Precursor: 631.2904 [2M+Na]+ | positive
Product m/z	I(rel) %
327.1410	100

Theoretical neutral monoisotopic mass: 304.1511
Which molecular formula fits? C13H19F3N4O
Instrument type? Bruker timsTOF Pro 2
Energy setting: 20/40/60 eV combined
Collision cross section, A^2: 242.8
